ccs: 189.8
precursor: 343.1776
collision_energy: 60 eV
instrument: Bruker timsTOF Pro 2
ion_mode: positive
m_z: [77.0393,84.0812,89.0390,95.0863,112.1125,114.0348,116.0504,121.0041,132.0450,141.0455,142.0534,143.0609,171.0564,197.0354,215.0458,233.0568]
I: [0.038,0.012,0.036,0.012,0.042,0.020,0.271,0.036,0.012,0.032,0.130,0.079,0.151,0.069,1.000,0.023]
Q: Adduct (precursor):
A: [M+H]+
Q: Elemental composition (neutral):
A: C18H22N4O3
Q: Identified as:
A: 3-[2-(2-aminoethyl)piperidine-1-carbonyl]-1-phenyl-1H-pyrazole-5-carboxylic acid
Q: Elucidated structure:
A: C1CCCN(C(=O)c2cc(C(=O)O)n(-c3ccccc3)n2)C1CCN
